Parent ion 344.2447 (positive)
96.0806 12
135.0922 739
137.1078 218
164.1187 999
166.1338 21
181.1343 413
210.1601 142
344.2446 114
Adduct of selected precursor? [M+H]+. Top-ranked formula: C19H29N5O. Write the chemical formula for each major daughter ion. 210.1601 C11H20N3O+; 181.1343 C10H17N2O+; 164.1187 C9H14N3+; 137.1078 C8H13N2+; 135.0922 C8H11N2+. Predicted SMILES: CCn1cc(C2OCCCC2CNC(C)c2cnc(C)nc2C)cn1. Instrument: Bruker timsTOF Pro 2. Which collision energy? 20 eV. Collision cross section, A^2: 183.3.
